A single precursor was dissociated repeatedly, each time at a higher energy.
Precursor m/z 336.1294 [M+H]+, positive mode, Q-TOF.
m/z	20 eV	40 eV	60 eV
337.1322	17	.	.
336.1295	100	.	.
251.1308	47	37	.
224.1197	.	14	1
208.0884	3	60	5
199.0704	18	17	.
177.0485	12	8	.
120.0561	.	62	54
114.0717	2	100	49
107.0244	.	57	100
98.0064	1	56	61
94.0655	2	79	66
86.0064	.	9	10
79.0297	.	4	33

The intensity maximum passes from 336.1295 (C15H19FN5OS+) at low energy to 107.0244 (C5H3N2O+) at high energy.
Fragments	251.1308 C12H16FN4O+, 224.1197 C11H15FN3O+, 208.0884 C10H11FN3O+, 199.0704 C9H12FN2S+, 177.0485 C9H9N2S+, 120.0561 C6H6N3+, 114.0717 C6H9FN+, 107.0244 C5H3N2O+
Formula	C15H18FN5OS
Smiles	CN(CC1CC(F)CN1Cc1nccs1)C(=O)c1cncnc1
Name	N-{[(2S,4S)-4-fluoro-1-[(1,3-thiazol-2-yl)methyl]pyrrolidin-2-yl]methyl}-N-methylpyrimidine-5-carboxamide
